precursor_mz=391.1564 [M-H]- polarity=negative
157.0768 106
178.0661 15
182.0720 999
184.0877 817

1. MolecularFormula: C25H20N4O
2. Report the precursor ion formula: C25H19N4O-
3. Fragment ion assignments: 184.0877 C11H10N3-; 182.0720 C11H8N3-; 157.0768 C10H9N2-
4. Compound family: Benzenoids > Fluorenes
5. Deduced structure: Cc1ncc(NC(=O)NC2c3ccccc3-c3ccccc32)c(-c2ccccc2)n1
6. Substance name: TrkA-IN-1
7. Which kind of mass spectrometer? Orbitrap ID-X
8. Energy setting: NCE 60
